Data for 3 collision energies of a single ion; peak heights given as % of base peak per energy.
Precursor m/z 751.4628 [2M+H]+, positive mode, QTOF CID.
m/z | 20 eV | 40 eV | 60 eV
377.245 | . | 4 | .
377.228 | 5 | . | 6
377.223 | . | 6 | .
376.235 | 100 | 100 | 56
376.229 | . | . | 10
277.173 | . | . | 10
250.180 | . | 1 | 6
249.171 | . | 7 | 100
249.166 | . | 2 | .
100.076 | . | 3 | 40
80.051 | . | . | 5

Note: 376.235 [C19H30N5O3+] is the top peak at low CE, replaced by 249.171 [C13H21N4O+] once the energy is high.
1. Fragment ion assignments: 376.235 C19H30N5O3+; 249.171 C13H21N4O+; 100.076 C5H10NO+
2. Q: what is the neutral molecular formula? C19H29N5O3
3. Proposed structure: CC1OCCNC1C(=O)N1CCC(c2nccc(N3CCOCC3)n2)CC1
